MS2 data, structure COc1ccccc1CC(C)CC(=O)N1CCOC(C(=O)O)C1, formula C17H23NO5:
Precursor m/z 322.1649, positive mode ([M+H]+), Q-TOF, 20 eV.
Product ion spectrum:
121.065 = 6 / 132.066 = 46 / 173.096 = 5 / 191.107 = 100 / 322.165 = 32
Ion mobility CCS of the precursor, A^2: 172.9
